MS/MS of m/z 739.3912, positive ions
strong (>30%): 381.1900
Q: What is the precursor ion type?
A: [2M+Na]+
Q: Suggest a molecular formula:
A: C19H26N4O3
Q: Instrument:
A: Bruker timsTOF Pro 2
Q: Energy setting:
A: 40 eV
Q: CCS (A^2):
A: 280.8
